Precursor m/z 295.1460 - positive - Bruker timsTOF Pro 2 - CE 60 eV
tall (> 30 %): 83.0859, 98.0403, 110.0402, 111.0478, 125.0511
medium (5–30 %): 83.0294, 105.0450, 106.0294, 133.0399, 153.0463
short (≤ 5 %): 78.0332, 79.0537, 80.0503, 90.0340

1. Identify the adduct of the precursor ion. [M+H]+
2. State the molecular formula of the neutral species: C15H19FN2O3
3. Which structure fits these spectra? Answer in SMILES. COC(=O)Nc1cc(NC(=O)C2CCCCC2)ccc1F
